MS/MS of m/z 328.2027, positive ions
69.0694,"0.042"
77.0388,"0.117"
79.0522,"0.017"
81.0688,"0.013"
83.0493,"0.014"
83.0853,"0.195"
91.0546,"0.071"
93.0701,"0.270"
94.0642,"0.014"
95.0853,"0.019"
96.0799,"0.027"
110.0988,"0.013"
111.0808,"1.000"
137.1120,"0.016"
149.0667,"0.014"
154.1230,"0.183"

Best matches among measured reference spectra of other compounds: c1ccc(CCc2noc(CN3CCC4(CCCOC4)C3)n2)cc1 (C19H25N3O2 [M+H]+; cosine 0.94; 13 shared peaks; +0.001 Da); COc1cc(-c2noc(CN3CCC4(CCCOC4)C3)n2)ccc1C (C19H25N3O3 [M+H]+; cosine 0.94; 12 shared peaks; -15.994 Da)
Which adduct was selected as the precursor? [M+H-CH3OH]+
Neutral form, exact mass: 359.2209
Formula: C20H29N3O3
What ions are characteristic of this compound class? 91.0546 = benzyl/tropylium, 77.0388 = phenyl
Which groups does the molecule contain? amide, methoxy, urea, benzene ring, pyrrolidine
SMILES: CNC(=O)C1CCC(NC(=O)N2CCC(c3ccc(OC)cc3)C2)CC1
Instrument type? Bruker timsTOF Pro 2
Collision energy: 60 eV
Collision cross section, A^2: 175.6
